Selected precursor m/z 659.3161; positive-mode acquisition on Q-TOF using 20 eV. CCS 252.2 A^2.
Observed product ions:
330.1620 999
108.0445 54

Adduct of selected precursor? [2M+H]+
What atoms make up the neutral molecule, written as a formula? C18H20FN3O2
Top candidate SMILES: Cc1[nH]ccc1C(=O)NC1CCN(C(=O)c2ccccc2F)CC1
